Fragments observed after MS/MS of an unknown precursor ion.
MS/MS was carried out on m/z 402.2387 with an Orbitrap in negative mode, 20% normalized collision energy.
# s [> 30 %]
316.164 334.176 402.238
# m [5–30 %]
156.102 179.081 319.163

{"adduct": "[M-H]-", "formula": "C22H33N3O4", "name": "HDAC-IN-3", "smiles": "c1(CNC(C(=O)OC2CCCC2)C2CCCCC2)ccc(CCC(=O)NO)nc1"}
